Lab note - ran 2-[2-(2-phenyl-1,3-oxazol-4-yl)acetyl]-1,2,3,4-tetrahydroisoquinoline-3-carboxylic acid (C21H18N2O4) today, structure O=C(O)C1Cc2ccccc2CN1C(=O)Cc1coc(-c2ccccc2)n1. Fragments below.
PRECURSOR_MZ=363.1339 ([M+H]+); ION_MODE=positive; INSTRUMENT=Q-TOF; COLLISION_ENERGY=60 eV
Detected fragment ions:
m/z	77.0391	103.0549	115.0551	117.0580	130.0659	132.0816
Abund	15	100	10	13	71	71
assignment	C6H5+	C8H7+	C9H7+	C8H7N+	C9H8N+	C9H10N+
